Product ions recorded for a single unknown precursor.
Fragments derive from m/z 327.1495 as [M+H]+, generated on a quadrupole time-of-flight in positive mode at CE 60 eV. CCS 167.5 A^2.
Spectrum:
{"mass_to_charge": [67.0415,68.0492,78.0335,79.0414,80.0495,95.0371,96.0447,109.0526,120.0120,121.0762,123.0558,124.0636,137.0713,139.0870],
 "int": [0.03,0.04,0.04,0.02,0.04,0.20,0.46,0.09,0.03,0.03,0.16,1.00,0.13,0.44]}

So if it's [M+H]+, the molecule itself is 327.1495 - 1.0073 = 326.1422 Da.
Neutral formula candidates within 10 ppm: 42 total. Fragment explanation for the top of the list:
C14H20ClFN6 +0.1 ppm, 100%
C14H22N4O3S +2.9 ppm, 100%
C15H15FN8 +5.7 ppm, 100%
On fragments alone C14H22N4O3S and C15H15FN8 are a draw. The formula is C14H22N4O3S (+2.9 ppm, RDBE 6).
Main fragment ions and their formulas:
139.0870 C7H11N2O+, loss of C7H12N2O2S
137.0713 C7H9N2O+, loss of C7H14N2O2S
124.0636 C6H8N2O+, loss of C8H15N2O2S
123.0558 C6H7N2O+, loss of C8H16N2O2S
96.0447 C5H6NO+, loss of C9H17N3O2S
80.0495 C5H6N+, loss of C9H17N3O3S
68.0492 C4H6N+, loss of C10H17N3O3S
Spectrum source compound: CN(C)c1ncccc1OC1CCN(S(=O)(=O)N2CCC2)C1, C14H22N4O3S.
